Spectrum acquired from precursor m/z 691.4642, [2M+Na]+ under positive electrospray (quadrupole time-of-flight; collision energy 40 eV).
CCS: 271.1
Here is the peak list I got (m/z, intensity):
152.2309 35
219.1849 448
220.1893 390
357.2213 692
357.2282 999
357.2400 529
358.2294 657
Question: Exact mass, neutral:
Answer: 334.2369
Question: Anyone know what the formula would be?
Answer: C18H30N4O2
Question: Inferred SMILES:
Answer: Cc1ocnc1CNC(=O)NCC1(N2CCCCC2)CCCCC1
